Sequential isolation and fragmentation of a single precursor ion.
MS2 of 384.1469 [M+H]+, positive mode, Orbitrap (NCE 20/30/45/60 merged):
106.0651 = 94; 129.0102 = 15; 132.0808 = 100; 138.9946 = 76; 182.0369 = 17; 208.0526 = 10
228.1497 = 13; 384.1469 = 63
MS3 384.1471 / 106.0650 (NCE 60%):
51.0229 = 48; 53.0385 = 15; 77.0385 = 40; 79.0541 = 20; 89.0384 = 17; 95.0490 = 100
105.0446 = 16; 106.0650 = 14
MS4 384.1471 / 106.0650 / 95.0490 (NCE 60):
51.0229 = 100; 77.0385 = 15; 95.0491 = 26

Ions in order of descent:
C21H23ClN3O2+, minus C14H15ClN2O2 gives C7H8N+
1. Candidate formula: C21H22ClN3O2
2. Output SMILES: c1(Cl)cccc(C(=O)N2CCN(C3CCc4ccccc4NC3=O)CC2)c1
